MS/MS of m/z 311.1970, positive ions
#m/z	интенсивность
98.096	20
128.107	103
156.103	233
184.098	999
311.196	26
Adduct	[M+H]+
Formula	C16H26N2O4
Fragments	184.098 C9H14NO3+; 156.103 C8H14NO2+; 128.107 C7H14NO+
Name	3-methoxy-1-(2-{6-oxa-2-azaspiro[3.5]nonan-2-yl}-2-oxoethyl)azepan-2-one
Smiles	COC1CCCCN(CC(=O)N2CC3(CCCOC3)C2)C1=O
Instrument	Bruker timsTOF Pro 2
Collision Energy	20 eV
Ccs	175.2
